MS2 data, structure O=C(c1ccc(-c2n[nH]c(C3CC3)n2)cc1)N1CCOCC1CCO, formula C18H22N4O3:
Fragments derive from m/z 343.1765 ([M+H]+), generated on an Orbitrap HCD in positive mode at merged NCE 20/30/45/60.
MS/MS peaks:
70.029 20 C3H4NO+
117.045 76
157.076 27
165.055 42
184.087 519 C11H10N3+
185.095 56 C11H11N3+
212.082 999 C12H10N3O+
343.176 276 C18H23N4O3+
